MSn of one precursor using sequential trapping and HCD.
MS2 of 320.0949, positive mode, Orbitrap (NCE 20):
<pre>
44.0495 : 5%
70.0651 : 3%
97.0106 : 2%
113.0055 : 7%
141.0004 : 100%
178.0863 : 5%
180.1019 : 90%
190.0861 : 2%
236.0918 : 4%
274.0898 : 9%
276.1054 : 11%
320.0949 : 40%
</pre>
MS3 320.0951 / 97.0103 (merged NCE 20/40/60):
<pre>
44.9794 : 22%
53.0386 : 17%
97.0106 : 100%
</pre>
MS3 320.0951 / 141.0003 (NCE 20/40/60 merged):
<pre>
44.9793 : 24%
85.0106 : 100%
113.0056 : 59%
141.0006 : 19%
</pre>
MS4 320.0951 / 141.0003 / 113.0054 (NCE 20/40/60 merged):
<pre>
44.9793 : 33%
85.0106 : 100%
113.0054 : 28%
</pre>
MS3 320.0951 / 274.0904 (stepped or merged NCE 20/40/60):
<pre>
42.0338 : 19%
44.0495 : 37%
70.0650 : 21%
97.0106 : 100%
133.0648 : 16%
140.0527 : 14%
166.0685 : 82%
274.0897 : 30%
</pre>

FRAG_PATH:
C16H18NO4S+, minus C11H13NO4 gives C5H5S+
C16H18NO4S+, minus C10H13NO2 gives C6H5O2S+, minus CO gives C5H5OS+
C16H18NO4S+, minus CH2O2 gives C15H16NO2S+
In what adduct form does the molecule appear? [M+H]+
Which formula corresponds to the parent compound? C16H17NO4S
Molecular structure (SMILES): CN(CC1COc2ccccc2O1)C(C(=O)O)c1ccsc1
